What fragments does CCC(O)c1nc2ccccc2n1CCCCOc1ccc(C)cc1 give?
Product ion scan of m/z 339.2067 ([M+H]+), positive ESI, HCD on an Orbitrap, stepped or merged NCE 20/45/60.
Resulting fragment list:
>30%: m/z 121.0646 [C8H9O+]; 339.2067 [C21H27N2O2+]
5-30%: m/z 91.0539 [C7H7+]; 93.0695 [C7H9+]; 163.1118 [C11H15O+]; 173.1072 [C11H13N2+]; 213.1387 [C14H17N2+]; 321.1963 [C21H25N2O+]
